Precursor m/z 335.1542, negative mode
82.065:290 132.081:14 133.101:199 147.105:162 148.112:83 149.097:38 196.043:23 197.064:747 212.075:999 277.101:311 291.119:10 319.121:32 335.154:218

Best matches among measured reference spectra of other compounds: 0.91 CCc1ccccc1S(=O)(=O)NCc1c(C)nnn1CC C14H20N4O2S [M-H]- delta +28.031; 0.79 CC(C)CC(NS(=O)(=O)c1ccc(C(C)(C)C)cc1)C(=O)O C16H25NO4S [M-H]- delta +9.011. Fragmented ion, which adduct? [M-H]-. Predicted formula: C16H24N4O2S. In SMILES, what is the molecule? CCn1nnc(C)c1CNS(=O)(=O)c1ccc(C(C)(C)C)cc1. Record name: 4-tert-butyl-N-[(1-ethyl-4-methyl-1H-1,2,3-triazol-5-yl)methyl]benzene-1-sulfonamide. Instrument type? Bruker timsTOF Pro 2. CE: 40 eV. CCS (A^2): 185.9.
